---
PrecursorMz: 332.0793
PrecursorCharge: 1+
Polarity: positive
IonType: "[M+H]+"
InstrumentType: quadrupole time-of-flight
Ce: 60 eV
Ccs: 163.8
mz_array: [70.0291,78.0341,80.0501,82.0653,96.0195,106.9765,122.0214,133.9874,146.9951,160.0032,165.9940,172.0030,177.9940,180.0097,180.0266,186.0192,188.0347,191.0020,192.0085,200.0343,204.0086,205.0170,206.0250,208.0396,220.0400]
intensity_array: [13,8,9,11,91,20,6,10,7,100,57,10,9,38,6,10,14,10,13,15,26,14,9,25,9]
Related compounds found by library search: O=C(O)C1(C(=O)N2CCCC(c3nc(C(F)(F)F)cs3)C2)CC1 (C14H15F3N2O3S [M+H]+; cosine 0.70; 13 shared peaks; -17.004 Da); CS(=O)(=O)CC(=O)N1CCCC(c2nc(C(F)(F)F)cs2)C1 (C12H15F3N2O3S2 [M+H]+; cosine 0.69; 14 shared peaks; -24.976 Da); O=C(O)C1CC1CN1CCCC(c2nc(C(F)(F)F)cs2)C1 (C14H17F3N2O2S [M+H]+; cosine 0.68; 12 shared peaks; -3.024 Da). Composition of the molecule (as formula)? C12H12F3N5OS. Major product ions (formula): 208.0396 C8H9F3NS+; 205.0170 C8H5N4OS+; 204.0086 C8H5F3NS+; 200.0343 C9H8F2NS+; 180.0097 C6H5F3NS+; 165.9940 C5H3F3NS+; 160.0032 C6H4F2NS+; 96.0195 C3H2N3O+. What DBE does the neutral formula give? 8. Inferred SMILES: C1CCC(c2nc(C(F)(F)F)cs2)CN1C(=O)c1c[nH]nn1. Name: 1-(1H-1,2,3-triazole-4-carbonyl)-3-[4-(trifluoromethyl)-1,3-thiazol-2-yl]piperidine.
